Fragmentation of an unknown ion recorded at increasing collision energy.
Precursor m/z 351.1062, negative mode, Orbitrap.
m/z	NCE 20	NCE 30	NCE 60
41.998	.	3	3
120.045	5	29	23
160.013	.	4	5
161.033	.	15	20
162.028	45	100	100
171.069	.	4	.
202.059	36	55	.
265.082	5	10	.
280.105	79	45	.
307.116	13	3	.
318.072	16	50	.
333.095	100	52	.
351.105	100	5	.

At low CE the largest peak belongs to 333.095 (C16H12F3N4O-); by high CE, 162.028 (C5H3F3N3-) is largest.
Selected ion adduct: [M-H]-. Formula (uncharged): C16H15F3N4O2. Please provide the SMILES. CC1(C)c2cccc(C(=O)NO)c2CN1c1cnc(C(F)(F)F)cn1.
